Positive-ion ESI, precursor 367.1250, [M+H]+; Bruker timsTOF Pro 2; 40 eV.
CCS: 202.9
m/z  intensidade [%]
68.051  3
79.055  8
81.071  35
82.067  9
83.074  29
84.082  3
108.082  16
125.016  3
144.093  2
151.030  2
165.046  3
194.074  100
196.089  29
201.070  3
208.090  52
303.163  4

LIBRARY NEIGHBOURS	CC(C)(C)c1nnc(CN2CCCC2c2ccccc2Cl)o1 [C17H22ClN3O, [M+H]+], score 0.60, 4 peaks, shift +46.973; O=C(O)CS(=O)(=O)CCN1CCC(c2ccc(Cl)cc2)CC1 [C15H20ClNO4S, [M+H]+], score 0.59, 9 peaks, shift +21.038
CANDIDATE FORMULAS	C11H22F4N4OS2 (+1.7 ppm), C9H25ClFN6O2PS (+2.0 ppm), C18H23ClN2O2S (+2.3 ppm), C11H17F3N8OS (-5.7 ppm), C11H14N10O5 (+7.8 ppm); 116 CHNOPSFCl formulas within 10 ppm
FORMULA	C18H23ClN2O2S
FRAGMENTS	196.089 C11H15ClN+, 194.074 C11H13ClN+, 108.082 C7H10N+, 83.074 C5H9N+, 81.071 C6H9+
DIAGNOSTIC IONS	84.082 = tetrahydropyridinium (piperidine type)
SMILES	N#CC1(CS(=O)(=O)N2CCC(c3ccc(Cl)cc3)CC2)CCCC1
